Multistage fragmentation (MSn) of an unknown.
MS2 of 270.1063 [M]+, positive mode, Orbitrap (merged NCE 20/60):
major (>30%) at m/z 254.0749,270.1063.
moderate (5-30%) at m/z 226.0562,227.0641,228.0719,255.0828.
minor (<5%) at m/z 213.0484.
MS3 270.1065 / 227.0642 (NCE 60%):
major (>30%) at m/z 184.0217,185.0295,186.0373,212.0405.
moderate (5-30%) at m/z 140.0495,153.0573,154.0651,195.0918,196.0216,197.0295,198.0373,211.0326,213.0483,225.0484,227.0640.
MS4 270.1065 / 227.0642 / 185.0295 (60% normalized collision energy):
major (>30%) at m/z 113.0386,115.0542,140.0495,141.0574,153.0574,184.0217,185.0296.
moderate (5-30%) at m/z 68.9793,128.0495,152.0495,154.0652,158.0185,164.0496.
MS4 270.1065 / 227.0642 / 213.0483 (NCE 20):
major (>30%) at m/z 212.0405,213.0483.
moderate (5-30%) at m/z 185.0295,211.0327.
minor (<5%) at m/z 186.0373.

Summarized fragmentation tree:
C15H16N3S+, minus C2H5N gives C13H11N2S+, minus C2H4N gives C11H7NS+
C15H16N3S+, minus C2H5N gives C13H11N2S+, minus CH2 gives C12H9N2S+
Which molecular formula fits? C15H16N3S+
Q: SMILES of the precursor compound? CNc1ccc2nc3ccc(=[N+](C)C)cc-3sc2c1
